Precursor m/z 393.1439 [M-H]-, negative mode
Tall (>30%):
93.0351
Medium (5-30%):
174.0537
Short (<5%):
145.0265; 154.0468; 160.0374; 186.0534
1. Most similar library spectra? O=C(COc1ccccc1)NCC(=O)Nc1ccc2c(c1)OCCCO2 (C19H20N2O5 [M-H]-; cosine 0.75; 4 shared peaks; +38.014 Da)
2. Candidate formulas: C20H21F3N2O3 (+1.9 ppm), C26H22N2S (+2.0 ppm), C26H19FN2O (+7.7 ppm), C10H25ClF2N8O2S (+8.6 ppm); 136 CHNOPSFCl formulas within 10 ppm
3. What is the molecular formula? C20H21F3N2O3
4. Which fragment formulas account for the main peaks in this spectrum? 174.0537 C8H7F3N-, 145.0265 C7H4F3-, 93.0351 C6H5O-
5. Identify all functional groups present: carboxylic acid; tertiary amine; aniline nitrogen; benzene ring; piperazine; trifluoromethyl
6. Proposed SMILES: c1(N2CCN(CCOc3ccccc3C(=O)O)CC2)cccc(C(F)(F)F)c1
7. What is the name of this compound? 2-(2-{4-[3-(trifluoromethyl)phenyl]piperazin-1-yl}ethoxy)benzoic acid
8. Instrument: Bruker timsTOF Pro 2
9. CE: 60 eV
10. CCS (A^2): 196.6
